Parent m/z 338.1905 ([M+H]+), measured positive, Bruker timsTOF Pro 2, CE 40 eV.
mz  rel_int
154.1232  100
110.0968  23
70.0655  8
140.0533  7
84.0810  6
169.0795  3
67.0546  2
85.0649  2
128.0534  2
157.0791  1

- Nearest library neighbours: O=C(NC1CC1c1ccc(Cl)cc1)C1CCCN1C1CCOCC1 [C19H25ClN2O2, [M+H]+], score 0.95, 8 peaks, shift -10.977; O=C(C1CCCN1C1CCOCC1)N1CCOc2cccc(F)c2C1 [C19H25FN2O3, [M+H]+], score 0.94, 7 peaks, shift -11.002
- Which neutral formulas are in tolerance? C25H23N (+0.5 ppm), C15H21F2N7 (+1.7 ppm), C17H27N3O2S (+2.4 ppm), C9H23F4N7O2 (-5.1 ppm), C14H31N3O2S2 (-7.5 ppm); 30 CHNOPSFCl formulas within 10 ppm
- Empirical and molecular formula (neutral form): C17H27N3O2S
- Label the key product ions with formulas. 154.1232 C9H16NO+, 140.0533 C7H10NS+, 110.0968 C7H12N+, 84.0810 C5H10N+, 70.0655 C4H8N+
- SMILES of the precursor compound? C1(C(=O)NCCc2ncc(CC)s2)CCCN1C1CCOCC1
